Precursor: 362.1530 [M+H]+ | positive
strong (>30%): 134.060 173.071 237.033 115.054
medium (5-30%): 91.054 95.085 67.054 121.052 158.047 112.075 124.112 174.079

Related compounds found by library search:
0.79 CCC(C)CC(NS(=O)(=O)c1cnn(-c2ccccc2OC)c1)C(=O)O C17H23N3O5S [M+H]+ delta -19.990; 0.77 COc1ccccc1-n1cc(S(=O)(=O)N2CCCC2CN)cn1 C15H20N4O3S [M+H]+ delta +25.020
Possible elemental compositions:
C16H25FNO5P (+0.8 ppm), C18H23N3O3S (-0.8 ppm), C15H27ClF3NOS (+0.9 ppm), C16H17F2N7O (-1.5 ppm), C10H25ClFN7O2S (-1.6 ppm); 37 CHNOPSFCl formulas within 5 ppm
Formula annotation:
C18H23N3O3S
Identify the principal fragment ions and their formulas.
237.033 C10H9N2O3S+, 173.071 C10H9N2O+, 95.085 C7H11+, 91.054 C7H7+, 67.054 C5H7+
Structure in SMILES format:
N1(S(=O)(=O)c2cnn(-c3ccccc3OC)c2)CC2(CCCCC2)C1
Instrument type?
Orbitrap ID-X
CE:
45% (normalized)
